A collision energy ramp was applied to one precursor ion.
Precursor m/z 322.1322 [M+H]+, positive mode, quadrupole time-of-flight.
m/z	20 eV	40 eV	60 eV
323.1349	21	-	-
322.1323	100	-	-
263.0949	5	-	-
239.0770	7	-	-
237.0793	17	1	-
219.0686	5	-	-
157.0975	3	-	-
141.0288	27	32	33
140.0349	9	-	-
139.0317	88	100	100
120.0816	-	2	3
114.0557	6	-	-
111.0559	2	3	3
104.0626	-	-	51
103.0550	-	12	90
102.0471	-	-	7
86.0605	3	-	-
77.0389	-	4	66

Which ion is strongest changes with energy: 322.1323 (C16H21ClN3O2+) at the low end, 139.0317 (C8H8Cl+) at the high end.
Fragments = 139.0317 C8H8Cl+; 104.0626 C8H8+; 103.0550 C8H7+; 77.0389 C6H5+
Formula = C16H20ClN3O2
Smiles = c1c(OC2COCC2NCc2cc(C)cc(Cl)c2)cnn1C
